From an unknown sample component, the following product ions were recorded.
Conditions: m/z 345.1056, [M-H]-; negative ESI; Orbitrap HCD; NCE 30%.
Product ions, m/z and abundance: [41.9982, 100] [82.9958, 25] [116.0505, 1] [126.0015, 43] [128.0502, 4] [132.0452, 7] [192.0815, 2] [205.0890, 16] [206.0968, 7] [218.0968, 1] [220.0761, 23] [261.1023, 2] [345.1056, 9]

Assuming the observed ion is [M-H]-, M is 345.1056 + 1.0073 = 346.1129 Da.
Mass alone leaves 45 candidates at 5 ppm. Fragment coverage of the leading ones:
C11H16F2N8OS -2.0 ppm, 100%
C21H18N2OS -3.2 ppm, 100%
C14H23N2O4PS +3.6 ppm, 98%
Candidate C21H18N2OS preferred (-3.2 ppm, RDBE 14); candidates such as C11H16F2N8OS achieve the same coverage only with more heteroatom kinds.
Candidate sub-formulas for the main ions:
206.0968 C15H12N-, loss of C6H5NOS
205.0890 C15H11N-, loss of C6H6NOS
128.0502 C9H6N-, loss of C12H11NOS
126.0015 C5H4NOS-, loss of C16H13N
82.9958 C4H3S-, loss of C17H14N2O
41.9982 CNO-, loss of C20H17NS; cyanate
Give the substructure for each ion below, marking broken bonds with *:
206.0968 *C(c1ccccc1)c1c[nH]c2ccccc12
205.0890 *C(c1ccccc1)c1c[nH]c2ccccc12
128.0502 *C(*)c1c[nH]c2ccccc12
126.0015 *NC(=O)c1cccs1
Everything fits N-[2-(1H-indol-3-yl)-2-phenylethyl]thiophene-2-carboxamide, C21H18N2OS, SMILES c1ccc2c(C(CNC(=O)c3cccs3)c3ccccc3)c[nH]c2c1.
